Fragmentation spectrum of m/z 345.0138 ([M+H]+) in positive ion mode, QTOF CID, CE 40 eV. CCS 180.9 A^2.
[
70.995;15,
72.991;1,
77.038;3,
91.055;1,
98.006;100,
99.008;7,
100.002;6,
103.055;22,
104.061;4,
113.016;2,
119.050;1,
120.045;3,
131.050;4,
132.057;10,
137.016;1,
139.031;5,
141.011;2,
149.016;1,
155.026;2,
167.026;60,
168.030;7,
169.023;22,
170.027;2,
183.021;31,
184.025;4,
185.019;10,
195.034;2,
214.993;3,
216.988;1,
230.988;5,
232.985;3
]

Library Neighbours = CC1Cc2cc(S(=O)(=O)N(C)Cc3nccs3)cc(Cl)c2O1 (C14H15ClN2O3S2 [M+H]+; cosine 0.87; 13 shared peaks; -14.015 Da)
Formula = C13H13ClN2O3S2
Fragments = 230.988 C9H8ClO3S+; 167.026 C9H8ClO+; 139.031 C8H8Cl+; 131.050 C9H7O+; 103.055 C8H7+; 98.006 C4H4NS+
Diagnostic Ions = 77.038 = phenyl
Groups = sulfonamide, benzene ring, thiazole, aryl chloride
Smiles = c1c(S(=O)(=O)NCc2cscn2)cc(Cl)c2c1CC(C)O2
